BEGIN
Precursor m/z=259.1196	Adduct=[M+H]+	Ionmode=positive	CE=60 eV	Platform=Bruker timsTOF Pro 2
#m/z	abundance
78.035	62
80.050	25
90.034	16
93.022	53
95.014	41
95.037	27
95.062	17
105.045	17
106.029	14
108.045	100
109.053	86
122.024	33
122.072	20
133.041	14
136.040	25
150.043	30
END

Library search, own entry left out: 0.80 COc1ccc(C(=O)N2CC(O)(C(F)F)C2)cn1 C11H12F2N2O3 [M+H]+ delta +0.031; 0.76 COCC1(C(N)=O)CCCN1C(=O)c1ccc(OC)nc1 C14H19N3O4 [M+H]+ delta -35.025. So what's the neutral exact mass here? 258.1117. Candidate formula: C13H14N4O2. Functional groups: amide; methoxy; pyridine; pyrazole. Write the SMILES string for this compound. COc1ccc(C(=O)N2CCc3[nH]ncc3C2)cn1.
